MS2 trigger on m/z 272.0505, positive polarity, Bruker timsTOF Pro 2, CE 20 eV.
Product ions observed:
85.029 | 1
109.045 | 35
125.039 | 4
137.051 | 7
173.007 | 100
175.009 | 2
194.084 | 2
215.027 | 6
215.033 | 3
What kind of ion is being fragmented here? [M+H]+. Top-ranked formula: C10H10FN3O3S. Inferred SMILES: Cc1cc(F)ccc1S(=O)(=O)Nc1nonc1C.
